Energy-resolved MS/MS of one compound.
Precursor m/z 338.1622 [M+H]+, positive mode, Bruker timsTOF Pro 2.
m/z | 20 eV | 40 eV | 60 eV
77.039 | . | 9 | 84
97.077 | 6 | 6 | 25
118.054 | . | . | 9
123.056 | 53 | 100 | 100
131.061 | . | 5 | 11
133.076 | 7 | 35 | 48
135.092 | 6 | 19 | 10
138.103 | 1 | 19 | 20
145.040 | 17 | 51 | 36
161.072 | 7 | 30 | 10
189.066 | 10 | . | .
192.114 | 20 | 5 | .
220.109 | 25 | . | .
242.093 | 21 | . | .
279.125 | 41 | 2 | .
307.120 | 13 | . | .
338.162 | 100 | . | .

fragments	307.120 C17H15N4O2+; 279.125 C16H15N4O+; 242.093 C13H12N3O2+; 192.114 C10H14N3O+; 161.072 C9H9N2O+; 145.040 C8H5N2O+; 138.103 C7H12N3+; 135.092 C8H11N2+
formula	C18H19N5O2
smiles	c1(-c2noc(C3CC(=O)N(C)C3c3cnn(C)c3C)n2)ccccc1
